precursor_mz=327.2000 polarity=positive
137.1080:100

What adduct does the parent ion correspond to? [M+H]+
MolecularFormula: C16H24F2N4O
PRECURSOR_FORMULA: C16H25F2N4O+
Assigned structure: Cn1ccnc1C1N(C(=O)NC2CCC(F)(F)CC2)CC1(C)C
Instrument: Bruker timsTOF Pro 2
Energy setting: 40 eV
CCS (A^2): 182.4
